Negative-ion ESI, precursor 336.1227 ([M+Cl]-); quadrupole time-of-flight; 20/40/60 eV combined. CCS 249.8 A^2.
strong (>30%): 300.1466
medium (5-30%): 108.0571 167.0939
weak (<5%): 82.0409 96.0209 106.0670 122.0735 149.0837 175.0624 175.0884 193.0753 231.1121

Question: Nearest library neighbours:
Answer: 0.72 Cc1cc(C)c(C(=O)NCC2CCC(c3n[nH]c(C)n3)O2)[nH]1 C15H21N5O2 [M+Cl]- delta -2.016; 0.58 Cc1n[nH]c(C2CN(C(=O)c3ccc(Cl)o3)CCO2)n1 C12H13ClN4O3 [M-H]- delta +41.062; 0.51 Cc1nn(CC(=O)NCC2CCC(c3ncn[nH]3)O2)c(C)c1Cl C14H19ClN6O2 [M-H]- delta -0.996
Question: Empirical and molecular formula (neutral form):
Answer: C15H19N5O2
Question: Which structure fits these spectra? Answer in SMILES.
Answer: c1c[nH]c(C(=O)NCC2CCC(c3ncn[nH]3)O2)c1C1CC1
